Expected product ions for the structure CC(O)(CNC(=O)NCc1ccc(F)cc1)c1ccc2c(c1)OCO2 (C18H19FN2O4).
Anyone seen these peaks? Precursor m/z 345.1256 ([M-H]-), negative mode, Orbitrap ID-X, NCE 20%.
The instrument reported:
41.998:100 70.029:48 72.045:50 181.076:27 194.080:83 220.059:62
